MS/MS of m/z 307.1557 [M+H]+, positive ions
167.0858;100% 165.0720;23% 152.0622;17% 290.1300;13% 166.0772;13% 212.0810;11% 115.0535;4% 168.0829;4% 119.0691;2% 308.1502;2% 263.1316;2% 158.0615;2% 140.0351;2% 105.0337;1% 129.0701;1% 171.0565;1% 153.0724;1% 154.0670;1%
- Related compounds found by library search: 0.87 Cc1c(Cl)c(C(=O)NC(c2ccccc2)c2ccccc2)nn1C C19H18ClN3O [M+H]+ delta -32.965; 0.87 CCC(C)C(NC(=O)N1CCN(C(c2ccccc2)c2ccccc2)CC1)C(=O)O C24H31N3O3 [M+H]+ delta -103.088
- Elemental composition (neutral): C18H18N4O
- Precursor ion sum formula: C18H19N4O+
- Annotation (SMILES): Cn1ccc(NC(=O)NC(c2ccccc2)c2ccccc2)n1
- Which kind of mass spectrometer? Bruker timsTOF Pro 2
- Which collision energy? 20/40/60 eV combined
- CCS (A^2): 173.0
